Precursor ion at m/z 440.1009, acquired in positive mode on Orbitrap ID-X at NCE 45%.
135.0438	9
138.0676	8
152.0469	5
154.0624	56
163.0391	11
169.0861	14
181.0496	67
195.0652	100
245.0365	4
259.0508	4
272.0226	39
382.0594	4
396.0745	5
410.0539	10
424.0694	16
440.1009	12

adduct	[M+H]+
formula	C22H18ClN3O5
fragments	424.0694 C21H15ClN3O5+; 272.0226 C13H7ClN3O2+; 195.0652 C10H11O4+; 181.0496 C9H9O4+; 169.0861 C9H13O3+
diagnostic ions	135.0438 = methylenedioxybenzyl or methoxybenzoyl
smiles	COc1cc(C(=O)Nc2ccc(Cl)c(-c3nc4ncccc4o3)c2)cc(OC)c1OC
